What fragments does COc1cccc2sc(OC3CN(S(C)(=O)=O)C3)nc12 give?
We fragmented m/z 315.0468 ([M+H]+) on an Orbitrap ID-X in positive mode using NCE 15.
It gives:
315.0471  16% C12H15N2O4S2+; 220.0430  6% C11H10NO2S+; 208.0429  2% C10H10NO2S+; 182.0273  8% C8H8NO2S+; 134.0271  100% C4H8NO2S+; 56.0495  18% C3H6N+; 54.0339  2% C3H4N+
